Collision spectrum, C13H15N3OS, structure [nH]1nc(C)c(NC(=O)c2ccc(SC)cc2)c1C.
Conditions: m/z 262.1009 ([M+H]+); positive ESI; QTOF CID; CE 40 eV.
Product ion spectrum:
229.067 2 C12H11N3S+
153.019 6
151.022 100 C8H7OS+
135.998 3
123.027 28 C7H7S+
95.061 4 C5H7N2+
79.055 13 C6H7+
77.039 4 C6H5+
